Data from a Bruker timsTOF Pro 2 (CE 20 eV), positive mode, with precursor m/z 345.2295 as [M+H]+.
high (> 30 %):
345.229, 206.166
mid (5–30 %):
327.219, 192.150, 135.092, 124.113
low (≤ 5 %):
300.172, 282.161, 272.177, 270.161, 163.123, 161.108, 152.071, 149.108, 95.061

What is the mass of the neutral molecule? 344.2212
Which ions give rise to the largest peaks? 327.219 C19H27N4O+; 206.166 C12H20N3+; 192.150 C11H18N3+; 135.092 C8H11N2+; 124.113 C8H14N+
Looking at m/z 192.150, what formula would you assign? C11H18N3+
What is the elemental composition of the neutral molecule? C19H28N4O2
Number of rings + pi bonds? 8
2D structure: o1ccc(CC(=O)N(C)CC2CCCN(CC)C2c2cnn(C)c2)c1
